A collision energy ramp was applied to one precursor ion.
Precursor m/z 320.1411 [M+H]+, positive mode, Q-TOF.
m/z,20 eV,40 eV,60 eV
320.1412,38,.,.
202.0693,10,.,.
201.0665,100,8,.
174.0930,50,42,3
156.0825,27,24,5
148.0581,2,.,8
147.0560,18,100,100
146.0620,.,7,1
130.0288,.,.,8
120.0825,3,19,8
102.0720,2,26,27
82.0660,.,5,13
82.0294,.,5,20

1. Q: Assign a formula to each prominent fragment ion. 174.0930 C8H13FNO2+; 156.0825 C8H11FNO+; 120.0825 C5H11FNO+; 102.0720 C5H9FN+; 82.0660 C5H8N+
2. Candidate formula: C16H18FN3O3
3. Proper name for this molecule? 3-{3-[(2S,4S)-4-fluoro-2-(hydroxymethyl)pyrrolidin-1-yl]-3-oxopropyl}-3,4-dihydroquinazolin-4-one
4. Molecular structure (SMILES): C(O)C1CC(F)CN1C(=O)CCn1cnc2ccccc2c1=O
